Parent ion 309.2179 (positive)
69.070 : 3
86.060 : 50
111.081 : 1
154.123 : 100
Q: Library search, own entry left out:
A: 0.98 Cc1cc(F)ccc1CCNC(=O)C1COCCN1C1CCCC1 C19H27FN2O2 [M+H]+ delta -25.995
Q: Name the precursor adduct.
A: [M+H]+
Q: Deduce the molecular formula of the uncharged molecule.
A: C17H28N2O3
Q: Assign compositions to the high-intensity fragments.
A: 154.123 C9H16NO+, 86.060 C4H8NO+
Q: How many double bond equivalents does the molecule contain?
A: 5
Q: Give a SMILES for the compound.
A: O=C(NC1CC12CCOCC2)C1COCCN1CC1CCC1
Q: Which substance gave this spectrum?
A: 4-(cyclobutylmethyl)-N-{6-oxaspiro[2.5]octan-1-yl}morpholine-3-carboxamide
Q: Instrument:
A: Bruker timsTOF Pro 2
Q: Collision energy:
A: 40 eV
Q: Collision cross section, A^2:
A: 180.6
